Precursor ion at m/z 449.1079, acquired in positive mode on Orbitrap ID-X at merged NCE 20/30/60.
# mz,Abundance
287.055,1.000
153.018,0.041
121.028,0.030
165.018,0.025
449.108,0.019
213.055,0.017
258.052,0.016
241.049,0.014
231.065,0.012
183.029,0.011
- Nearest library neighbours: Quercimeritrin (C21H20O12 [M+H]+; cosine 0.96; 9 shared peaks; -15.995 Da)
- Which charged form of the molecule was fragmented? [M+H]+
- Which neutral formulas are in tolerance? C21H20O11 (+0.1 ppm), C11H22Cl2F4N6O4 (-2.1 ppm), C21H19F6O2P (-4.6 ppm), C15H22ClN6O6P (-4.6 ppm); 169 CHNOPSFCl formulas within 5 ppm
- Elemental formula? C21H20O11
- For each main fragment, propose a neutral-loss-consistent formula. 287.055 C15H11O6+, 153.018 C7H5O4+
- Which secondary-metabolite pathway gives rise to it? Shikimates and Phenylpropanoids > Flavonoids > Flavonols
- Structural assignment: O=c1c(O)c(-c2ccc(O)cc2)oc2cc(OC3OC(CO)C(O)C(O)C3O)cc(O)c12
- Which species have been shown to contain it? Sedum sarmentosum, Maclura pomifera, Maclura cochinchinensis, among others
